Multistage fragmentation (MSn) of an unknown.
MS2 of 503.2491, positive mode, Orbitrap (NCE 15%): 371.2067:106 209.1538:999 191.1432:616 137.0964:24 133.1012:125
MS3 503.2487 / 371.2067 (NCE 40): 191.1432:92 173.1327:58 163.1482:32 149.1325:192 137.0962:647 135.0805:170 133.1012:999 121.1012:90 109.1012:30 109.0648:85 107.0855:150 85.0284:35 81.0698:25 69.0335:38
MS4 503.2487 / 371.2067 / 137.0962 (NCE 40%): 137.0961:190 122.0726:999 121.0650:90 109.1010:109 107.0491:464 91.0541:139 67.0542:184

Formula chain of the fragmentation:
C24H39O11+, minus C5H8O4 gives C19H31O7+, minus C10H18O6 gives C9H13O+
Determine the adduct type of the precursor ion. [M+H]+. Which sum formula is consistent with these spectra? C24H38O11. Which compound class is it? Fatty acyl glycosides. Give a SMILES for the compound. C1C(=O)C=C(C)C(C=CC(C)OC2OC(COC3OCC(O)C(O)C3O)C(O)C(O)C2O)C1(C)C. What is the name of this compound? Eriojaposide A. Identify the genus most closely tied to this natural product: Eriobotrya.
